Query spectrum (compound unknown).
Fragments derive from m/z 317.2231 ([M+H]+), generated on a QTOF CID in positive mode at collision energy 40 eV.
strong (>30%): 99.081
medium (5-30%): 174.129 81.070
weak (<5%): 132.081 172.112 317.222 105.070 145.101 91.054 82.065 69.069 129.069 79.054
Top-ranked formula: C19H28N2O2. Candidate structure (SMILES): CC1(C(=O)N2CCC(CN)(c3ccccc3)CC2)CCCOC1.
